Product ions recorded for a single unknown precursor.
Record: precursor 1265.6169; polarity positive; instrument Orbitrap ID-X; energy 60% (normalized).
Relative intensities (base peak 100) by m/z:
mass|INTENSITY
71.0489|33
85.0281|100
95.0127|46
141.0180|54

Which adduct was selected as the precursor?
[M+H]+
The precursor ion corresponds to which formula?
C60H97O28+
Predicted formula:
C60H96O28
How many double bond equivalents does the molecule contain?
13
State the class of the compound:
Lipids and lipid-like molecules > Prenol lipids > Terpene glycosides
Predicted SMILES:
CC(=O)OC1C(OC(=O)C(C)C)C2(CO)C(CC1(C)C)C1=CCC3C4(C)CCC(OC5OC(C)C(OC6OC(C(=O)O)C(O)C(OC7OC(CO)C(O)C(O)C7OC7OC(CO)C(O)C(O)C7O)C6O)C(O)C5O)C(C)(C)C4CCC3(C)C1(C)C(O)C2O
